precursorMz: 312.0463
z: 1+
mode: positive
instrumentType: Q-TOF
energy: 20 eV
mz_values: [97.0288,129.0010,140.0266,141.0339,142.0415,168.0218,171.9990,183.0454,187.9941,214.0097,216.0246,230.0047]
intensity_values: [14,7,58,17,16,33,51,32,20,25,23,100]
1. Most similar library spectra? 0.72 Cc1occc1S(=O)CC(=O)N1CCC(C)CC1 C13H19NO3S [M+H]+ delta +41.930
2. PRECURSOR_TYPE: [M+H]+
3. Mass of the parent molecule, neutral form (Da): 311.0383
4. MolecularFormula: C14H14ClNO3S
5. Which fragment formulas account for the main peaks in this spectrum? 230.0047 C9H9ClNO2S+; 214.0097 C9H9ClNOS+; 187.9941 C7H7ClNOS+; 171.9990 C7H7ClNS+; 168.0218 C8H7ClNO+; 142.0415 C7H9ClN+; 140.0266 C7H7ClN+; 129.0010 C5H5O2S+
6. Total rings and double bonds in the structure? 8
7. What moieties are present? amide; benzene ring; furan; aryl chloride
8. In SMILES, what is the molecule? Cc1cc(Cl)ccc1NC(=O)CS(=O)c1ccoc1C
